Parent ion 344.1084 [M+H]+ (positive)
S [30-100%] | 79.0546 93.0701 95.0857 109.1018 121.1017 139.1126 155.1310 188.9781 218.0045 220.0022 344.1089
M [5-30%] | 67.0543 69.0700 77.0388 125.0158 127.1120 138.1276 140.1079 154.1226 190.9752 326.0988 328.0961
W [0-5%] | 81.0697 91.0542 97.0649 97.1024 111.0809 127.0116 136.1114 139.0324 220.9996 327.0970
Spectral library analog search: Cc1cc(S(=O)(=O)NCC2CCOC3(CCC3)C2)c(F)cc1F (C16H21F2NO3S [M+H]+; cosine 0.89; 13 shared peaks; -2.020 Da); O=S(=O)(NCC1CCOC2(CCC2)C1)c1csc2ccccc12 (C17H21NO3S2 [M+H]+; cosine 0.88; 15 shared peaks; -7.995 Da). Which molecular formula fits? C16H22ClNO3S. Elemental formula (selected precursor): C16H23ClNO3S+. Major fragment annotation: 218.0045 C8H9ClNO2S+, 188.9781 C7H6ClO2S+, 155.1310 C9H17NO+, 139.1126 C9H15O+, 121.1017 C9H13+, 109.1018 C8H13+, 95.0857 C7H11+, 93.0701 C7H9+. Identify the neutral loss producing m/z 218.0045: C8H14O. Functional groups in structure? sulfonamide, benzene ring, aryl chloride. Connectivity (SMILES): Cc1ccc(Cl)cc1S(=O)(=O)NCC1CCOC2(CCC2)C1. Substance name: 5-chloro-2-methyl-N-({5-oxaspiro[3.5]nonan-8-yl}methyl)benzene-1-sulfonamide. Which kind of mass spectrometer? Bruker timsTOF Pro 2. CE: 20 eV. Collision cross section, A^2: 170.3.
